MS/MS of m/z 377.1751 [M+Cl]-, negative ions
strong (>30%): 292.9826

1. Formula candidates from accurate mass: C10H28FN8O2P (0.0 ppm), C19H26N4O2 (+0.4 ppm), C17H31N2O3P (-4.5 ppm); 20 CHNOPSFCl formulas within 5 ppm
2. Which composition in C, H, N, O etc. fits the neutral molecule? C19H26N4O2
3. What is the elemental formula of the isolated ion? C19H26ClN4O2-
4. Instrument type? Orbitrap ID-X
5. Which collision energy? NCE 15%
